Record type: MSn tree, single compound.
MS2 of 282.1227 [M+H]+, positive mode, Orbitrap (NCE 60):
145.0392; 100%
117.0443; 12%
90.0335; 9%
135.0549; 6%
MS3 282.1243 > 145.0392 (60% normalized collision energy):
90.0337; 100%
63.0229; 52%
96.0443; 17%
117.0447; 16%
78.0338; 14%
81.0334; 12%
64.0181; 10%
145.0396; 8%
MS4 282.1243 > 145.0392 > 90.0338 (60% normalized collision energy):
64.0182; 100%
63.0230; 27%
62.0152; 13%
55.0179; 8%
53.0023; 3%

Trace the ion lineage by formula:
C16H16N3O2+ -(C8H11NO)-> C8H5N2O+ -(C2HNO)-> C6H4N+
{"formula": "C16H15N3O2", "smiles": "COc1cc(C)ccc1NC(=O)c1cnn2ccccc12"}
